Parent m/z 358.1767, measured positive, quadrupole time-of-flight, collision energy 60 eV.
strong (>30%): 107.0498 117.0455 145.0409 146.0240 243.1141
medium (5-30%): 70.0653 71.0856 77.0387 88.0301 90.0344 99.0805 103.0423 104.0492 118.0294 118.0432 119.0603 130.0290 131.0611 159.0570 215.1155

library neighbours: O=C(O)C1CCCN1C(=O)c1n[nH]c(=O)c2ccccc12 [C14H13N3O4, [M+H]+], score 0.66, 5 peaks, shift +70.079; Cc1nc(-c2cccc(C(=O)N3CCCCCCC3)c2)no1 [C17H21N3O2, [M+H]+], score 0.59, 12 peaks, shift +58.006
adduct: [M+H]+
neutral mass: 357.1689
candidate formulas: C19H23N3O4 (+1.6 ppm), C16H30ClF2NOS (-2.9 ppm), C9H21F6N7O (-4.9 ppm); 55 CHNOPSFCl formulas within 10 ppm
formula: C19H23N3O4
fragments: 243.1141 C14H15N2O2+; 146.0240 C8H4NO2+; 145.0409 C8H5N2O+; 119.0603 C7H7N2+; 118.0294 C7H4NO+; 117.0455 C7H5N2+; 107.0498 C7H7O+; 90.0344 C6H4N+
smiles: CC(C)(C)Cc1nc(-c2cccc(C(=O)N3CCCC3C(=O)O)c2)no1
